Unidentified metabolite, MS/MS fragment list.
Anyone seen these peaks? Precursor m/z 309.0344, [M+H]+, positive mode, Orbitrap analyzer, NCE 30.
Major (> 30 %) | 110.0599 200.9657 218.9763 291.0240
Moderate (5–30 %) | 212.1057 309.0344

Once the [M+H]+ adduct is accounted for, M = 309.0344 - 1.0073 = 308.0271 Da.
Allowing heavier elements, C12H13BrN4O fits at -0.5 ppm (RDBE 8).
What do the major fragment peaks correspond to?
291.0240 C12H12BrN4+, loss of water (H2O)
212.1057 C12H12N4+, loss of BrH2O
200.9657 C6H6BrN2O+, loss of C6H8N2
Fragment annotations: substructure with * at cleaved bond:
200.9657 *C(=O)c1nn(C)c(C)c1Br
These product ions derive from Cc1c(Br)c(C(=O)NCc2ccccn2)nn1C, molecular formula C12H13BrN4O.
